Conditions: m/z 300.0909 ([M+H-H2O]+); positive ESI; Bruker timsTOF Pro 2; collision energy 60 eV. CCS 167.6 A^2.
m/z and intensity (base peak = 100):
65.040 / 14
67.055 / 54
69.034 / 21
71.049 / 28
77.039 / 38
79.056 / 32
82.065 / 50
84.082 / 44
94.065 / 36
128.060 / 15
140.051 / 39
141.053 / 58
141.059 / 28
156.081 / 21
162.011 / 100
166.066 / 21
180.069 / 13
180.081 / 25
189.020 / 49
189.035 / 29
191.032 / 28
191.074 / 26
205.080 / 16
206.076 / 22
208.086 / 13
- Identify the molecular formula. C16H16ClN3O2
- Tentative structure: O=C1CCCC(CNC(=O)c2nc3ccccc3cc2Cl)N1
